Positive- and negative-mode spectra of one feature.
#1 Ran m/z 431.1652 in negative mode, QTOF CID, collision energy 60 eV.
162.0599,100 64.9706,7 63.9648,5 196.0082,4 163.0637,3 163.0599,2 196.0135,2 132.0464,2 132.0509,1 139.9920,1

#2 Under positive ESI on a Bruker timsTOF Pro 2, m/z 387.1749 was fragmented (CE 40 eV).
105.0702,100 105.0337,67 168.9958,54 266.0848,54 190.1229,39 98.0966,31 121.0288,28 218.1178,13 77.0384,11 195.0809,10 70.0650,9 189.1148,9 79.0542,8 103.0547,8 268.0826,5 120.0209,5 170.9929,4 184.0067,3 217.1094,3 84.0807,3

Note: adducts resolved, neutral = 386.1670 from 431.1652 as [M+HCOO]-, 386.1676 from 387.1749 as [M+H]+.
Q: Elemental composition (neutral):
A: C21H26N2O3S
Q: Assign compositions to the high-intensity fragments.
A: from the [M+H]+ precursor, 266.0848 C13H16NO3S+, 168.9958 C7H5O3S+, 105.0702 C8H9+, 105.0337 C7H5O+, 98.0966 C6H12N+
Q: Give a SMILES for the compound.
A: O=C(NCCc1ccccc1)c1cccc(S(=O)(=O)N2CCCCCC2)c1
